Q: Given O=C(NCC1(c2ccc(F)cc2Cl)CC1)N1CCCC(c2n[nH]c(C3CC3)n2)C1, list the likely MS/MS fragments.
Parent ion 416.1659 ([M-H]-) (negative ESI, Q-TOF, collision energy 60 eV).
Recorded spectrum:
mz 121.0643 intens 0.07
mz 122.0723 intens 0.25
mz 134.0721 intens 0.06
mz 189.1142 intens 0.05
mz 191.1302 intens 1.00
